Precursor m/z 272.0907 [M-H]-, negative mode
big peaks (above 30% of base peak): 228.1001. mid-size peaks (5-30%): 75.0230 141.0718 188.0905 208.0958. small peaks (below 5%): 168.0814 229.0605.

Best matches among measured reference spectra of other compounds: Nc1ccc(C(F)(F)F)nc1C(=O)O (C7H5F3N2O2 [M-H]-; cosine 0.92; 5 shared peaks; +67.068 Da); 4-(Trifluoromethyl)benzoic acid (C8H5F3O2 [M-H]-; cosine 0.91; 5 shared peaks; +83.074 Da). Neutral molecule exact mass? 273.0977. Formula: C13H14F3NO2. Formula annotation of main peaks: 228.1001 C12H13F3N-; 75.0230 C6H3-. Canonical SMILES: O=C(O)c1ccc(CN2CCC(F)(F)CC2)cc1F. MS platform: Bruker timsTOF Pro 2. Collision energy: stepped 20/40/60 eV. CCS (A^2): 179.1.
